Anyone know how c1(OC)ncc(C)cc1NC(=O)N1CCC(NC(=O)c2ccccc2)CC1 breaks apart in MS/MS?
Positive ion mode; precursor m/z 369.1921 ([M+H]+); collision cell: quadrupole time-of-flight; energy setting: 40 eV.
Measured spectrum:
m/z: 77.039; int: 10.7; id: C6H5+
m/z: 84.081; int: 4.0; id: C5H10N+
m/z: 105.034; int: 100.0; id: C7H5O+
m/z: 122.060; int: 4.7; id: C7H8NO+
m/z: 150.043; int: 14.3; id: C7H6N2O2+
m/z: 165.067; int: 44.0; id: C8H9N2O2+
m/z: 188.108; int: 2.6; id: C12H14NO+
m/z: 231.113; int: 9.5; id: C13H15N2O2+
